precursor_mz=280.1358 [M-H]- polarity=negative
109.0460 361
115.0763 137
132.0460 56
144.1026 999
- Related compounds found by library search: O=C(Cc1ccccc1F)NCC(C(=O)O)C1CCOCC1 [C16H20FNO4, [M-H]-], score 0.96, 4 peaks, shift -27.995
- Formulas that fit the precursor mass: C8H20FN7OS (-1.2 ppm), C15H20FNO3 (+1.3 ppm), C11H19N7S (+2.9 ppm), C9H21FN5O2P (+4.9 ppm), C10H23N3O4S (+7.6 ppm); 17 CHNOPSFCl formulas within 10 ppm
- Chemical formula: C15H20FNO3
- Which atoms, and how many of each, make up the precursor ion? C15H19FNO3-
- Identify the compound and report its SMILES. CCC(CC)(CNC(=O)Cc1ccccc1F)C(=O)O
- Identified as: 2-ethyl-2-{[2-(2-fluorophenyl)acetamido]methyl}butanoic acid
- Which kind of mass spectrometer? Bruker timsTOF Pro 2
- Collision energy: 40 eV
- CCS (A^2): 168.0
